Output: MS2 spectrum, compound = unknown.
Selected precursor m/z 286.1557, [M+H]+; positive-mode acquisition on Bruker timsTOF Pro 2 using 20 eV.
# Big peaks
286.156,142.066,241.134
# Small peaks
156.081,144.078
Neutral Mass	285.1477
Precursor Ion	C16H20N3O2+
Fragments	241.134 C15H17N2O+, 156.081 C11H10N+, 142.066 C10H8N+
Neutral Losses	CH3NO (formamide (or NH3 + CO)) to 241.134
Formula	C16H19N3O2
Rdbe	9
Groups	amide; tertiary amine; benzene ring; pyridine; morpholine
Smiles	CC1OCCN(Cc2cccc3cccnc23)C1C(N)=O
Name	(2R,3S)-2-methyl-4-[(quinolin-8-yl)methyl]morpholine-3-carboxamide
